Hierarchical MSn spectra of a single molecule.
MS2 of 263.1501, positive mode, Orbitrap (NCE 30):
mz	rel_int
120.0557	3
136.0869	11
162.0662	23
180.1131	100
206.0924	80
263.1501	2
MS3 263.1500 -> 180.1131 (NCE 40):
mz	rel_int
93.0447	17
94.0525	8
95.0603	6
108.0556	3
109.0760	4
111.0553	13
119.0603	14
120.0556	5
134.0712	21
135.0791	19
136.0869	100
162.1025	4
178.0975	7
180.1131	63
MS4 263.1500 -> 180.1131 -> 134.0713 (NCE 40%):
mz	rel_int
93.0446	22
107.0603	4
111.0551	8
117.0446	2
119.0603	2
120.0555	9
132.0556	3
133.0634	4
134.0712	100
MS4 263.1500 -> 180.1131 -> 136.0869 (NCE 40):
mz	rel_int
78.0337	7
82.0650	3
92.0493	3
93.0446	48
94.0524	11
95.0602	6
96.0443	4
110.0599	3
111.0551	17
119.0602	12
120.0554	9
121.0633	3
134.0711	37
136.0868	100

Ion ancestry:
C13H19N4O2+ -(C4H5NO)-> C9H14N3O+ -(C2H6O)-> C7H8N3+
C13H19N4O2+ -(C4H5NO)-> C9H14N3O+ -(C2H4O)-> C7H10N3+
ADDUCT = [M+H]+
FORMULA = C13H18N4O2
SMILES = O=C(Nc1cccnc1N1CCOCC1)NC1CC1
